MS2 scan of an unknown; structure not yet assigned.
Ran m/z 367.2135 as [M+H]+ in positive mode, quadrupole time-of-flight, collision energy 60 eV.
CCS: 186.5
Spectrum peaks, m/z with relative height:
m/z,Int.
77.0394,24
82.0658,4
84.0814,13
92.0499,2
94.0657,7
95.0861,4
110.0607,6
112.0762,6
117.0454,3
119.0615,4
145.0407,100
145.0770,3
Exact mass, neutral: 366.2056. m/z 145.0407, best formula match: C8H5N2O+. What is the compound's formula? C21H26N4O2. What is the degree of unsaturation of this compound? 11. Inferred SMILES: O=C(NCCC1=CCCC1)N1CCC(c2nc(-c3ccccc3)no2)CC1. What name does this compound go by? N-[2-(cyclopent-1-en-1-yl)ethyl]-4-(3-phenyl-1,2,4-oxadiazol-5-yl)piperidine-1-carboxamide.
